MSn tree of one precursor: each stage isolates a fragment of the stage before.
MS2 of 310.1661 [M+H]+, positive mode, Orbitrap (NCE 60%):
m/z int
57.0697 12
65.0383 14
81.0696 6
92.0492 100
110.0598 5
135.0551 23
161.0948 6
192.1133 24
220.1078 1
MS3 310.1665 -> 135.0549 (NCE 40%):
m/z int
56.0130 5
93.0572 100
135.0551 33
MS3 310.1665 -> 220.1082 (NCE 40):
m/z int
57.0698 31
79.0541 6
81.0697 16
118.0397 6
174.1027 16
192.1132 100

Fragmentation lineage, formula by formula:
C17H20N5O+ -(C10H13N3)-> C7H7N2O+
Which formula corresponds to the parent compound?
C17H19N5O
Name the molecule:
7-TERT-BUTYL-N-[(PYRIDIN-3-YL)METHYL]PYRAZOLO[1,5-A]PYRIMIDINE-5-CARBOXAMIDE
Elucidated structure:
CC(C)(C)c1cc(C(=O)NCc2cccnc2)nc2ccnn12
